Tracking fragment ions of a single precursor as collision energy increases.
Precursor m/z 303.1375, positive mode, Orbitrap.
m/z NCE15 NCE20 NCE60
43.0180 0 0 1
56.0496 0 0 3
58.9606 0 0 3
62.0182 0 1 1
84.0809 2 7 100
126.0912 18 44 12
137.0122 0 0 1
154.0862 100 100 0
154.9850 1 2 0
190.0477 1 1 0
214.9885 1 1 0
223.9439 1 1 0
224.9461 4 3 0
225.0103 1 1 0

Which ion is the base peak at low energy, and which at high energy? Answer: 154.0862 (C8H12NO2+) and 84.0809 (C5H10N+), respectively.
{"adduct": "[M+H]+", "fragments": "154.0862 C8H12NO2+, 126.0912 C7H12NO+, 84.0809 C5H10N+", "formula": "C13H22N2O4S", "smiles": "CC(=O)N1CCCCC1C(=O)NCC1(S(C)(=O)=O)CC1"}
